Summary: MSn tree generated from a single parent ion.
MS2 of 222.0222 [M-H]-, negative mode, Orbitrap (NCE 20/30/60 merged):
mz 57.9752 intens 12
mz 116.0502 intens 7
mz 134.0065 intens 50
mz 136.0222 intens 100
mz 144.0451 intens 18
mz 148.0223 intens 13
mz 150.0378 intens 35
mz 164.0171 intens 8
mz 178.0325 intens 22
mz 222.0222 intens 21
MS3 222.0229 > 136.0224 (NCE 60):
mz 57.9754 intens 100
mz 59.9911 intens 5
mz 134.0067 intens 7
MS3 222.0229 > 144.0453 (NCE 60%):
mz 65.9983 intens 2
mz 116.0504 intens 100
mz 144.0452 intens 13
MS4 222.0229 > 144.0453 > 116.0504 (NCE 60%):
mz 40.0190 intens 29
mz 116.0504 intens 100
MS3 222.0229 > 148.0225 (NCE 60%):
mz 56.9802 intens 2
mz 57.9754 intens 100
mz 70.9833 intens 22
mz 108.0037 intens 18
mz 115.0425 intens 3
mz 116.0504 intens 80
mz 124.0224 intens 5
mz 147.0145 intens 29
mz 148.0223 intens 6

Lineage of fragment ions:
C10H8NO3S- -(C3H2O3)-> C7H6NS-
C10H8NO3S- -(CH2O2S)-> C9H6NO- -(CO)-> C8H6N-
C10H8NO3S- -(C2H2O3)-> C8H6NS-
What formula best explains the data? C10H9NO3S. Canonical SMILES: O=C(O)CN1C(=O)CSc2ccccc21.
